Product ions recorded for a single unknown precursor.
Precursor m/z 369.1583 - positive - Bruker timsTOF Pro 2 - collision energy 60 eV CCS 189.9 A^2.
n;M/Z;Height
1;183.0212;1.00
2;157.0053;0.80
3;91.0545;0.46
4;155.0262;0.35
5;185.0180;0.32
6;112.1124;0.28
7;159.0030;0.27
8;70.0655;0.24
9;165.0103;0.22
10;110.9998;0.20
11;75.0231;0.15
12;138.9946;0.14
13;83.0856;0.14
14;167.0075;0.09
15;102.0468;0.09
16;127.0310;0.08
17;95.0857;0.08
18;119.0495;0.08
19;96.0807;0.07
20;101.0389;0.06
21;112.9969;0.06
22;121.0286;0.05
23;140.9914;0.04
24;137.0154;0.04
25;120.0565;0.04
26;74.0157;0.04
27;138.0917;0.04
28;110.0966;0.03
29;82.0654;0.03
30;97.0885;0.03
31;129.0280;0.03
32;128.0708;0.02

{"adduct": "[M+H]+", "formula": "C18H25ClN2O4", "groups": "methoxy, urea, benzene ring, piperidine, aryl chloride", "smiles": "COC1CCN(C(=O)NCc2cc(Cl)c3c(c2)OCCO3)CC1(C)C"}
